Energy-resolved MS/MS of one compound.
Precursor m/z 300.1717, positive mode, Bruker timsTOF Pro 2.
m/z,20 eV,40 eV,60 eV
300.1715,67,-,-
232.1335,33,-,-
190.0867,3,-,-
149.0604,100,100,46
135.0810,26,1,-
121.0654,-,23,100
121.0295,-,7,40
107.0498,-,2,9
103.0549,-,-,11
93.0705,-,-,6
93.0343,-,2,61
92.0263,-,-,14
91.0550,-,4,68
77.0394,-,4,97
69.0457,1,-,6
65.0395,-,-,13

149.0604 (C9H9O2+) rules the low-energy spectrum, and 121.0654 (C8H9O+) rules the high-energy one.
Adduct: [M+H]+
MolecularFormula: C17H21N3O2
Tentative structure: CCOc1cccc(C(=O)N2CCC(n3ccnc3)CC2)c1
